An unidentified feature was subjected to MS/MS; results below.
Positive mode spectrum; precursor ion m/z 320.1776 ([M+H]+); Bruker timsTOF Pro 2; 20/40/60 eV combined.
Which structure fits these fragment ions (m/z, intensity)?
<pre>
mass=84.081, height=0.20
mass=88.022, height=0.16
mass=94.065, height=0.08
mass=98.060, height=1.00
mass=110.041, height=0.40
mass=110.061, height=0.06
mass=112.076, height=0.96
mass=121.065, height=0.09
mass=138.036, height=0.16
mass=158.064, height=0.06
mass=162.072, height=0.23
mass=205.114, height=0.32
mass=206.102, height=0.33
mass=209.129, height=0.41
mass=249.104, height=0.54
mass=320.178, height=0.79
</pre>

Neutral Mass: 319.1696
Precursor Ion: C17H23FN3O2+
Fragments: 249.104 C13H14FN2O2+; 209.129 C11H17N2O2+; 112.076 C6H10NO+; 110.041 C6H5FN+; 98.060 C5H8NO+
Neutral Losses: C4H9N (pyrrolidine) to 249.104
Diagnostic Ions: 84.081 = tetrahydropyridinium (piperidine type)
Formula: C17H22FN3O2
Rdbe: 8
Groups: amide; urea; benzene ring; piperidine; pyrrolidine; aryl fluoride
Smiles: c1(NC(=O)C2CCN(C(=O)N3CCCC3)CC2)ccc(F)cc1
Name: N-(4-fluorophenyl)-1-(pyrrolidine-1-carbonyl)piperidine-4-carboxamide
